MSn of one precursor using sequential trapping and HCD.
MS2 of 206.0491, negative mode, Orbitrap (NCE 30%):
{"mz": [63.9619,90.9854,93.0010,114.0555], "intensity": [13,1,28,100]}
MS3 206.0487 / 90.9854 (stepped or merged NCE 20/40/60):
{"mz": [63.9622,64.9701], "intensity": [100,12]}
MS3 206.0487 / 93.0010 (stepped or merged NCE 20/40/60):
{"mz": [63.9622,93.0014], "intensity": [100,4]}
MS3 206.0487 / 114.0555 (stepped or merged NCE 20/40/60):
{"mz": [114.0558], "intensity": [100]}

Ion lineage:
C7H12NO4S-, minus C5H9NO2 gives C2H3O2S-
C7H12NO4S-, minus C5H7NO2 gives C2H5O2S-
C7H12NO4S-, minus C2H4O2S gives C5H8NO2-
1. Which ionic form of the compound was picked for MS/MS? [M-H]-
2. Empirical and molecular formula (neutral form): C7H13NO4S
3. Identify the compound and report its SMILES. CCS(=O)(=O)N1CCCC1C(=O)O
4. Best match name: N-(ethylsulfonyl)-DL-proline
